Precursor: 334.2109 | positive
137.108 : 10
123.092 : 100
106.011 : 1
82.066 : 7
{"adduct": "[M+H]+", "formula": "C16H26F3N3O", "fragments": "82.066 C5H8N+", "smiles": "Cc1nn(C)c(C)c1CCC(=O)N(CC(C)(C)C)CC(F)(F)F", "instrument": "Bruker timsTOF Pro 2", "collision_energy": "60 eV", "ccs": "176.1"}
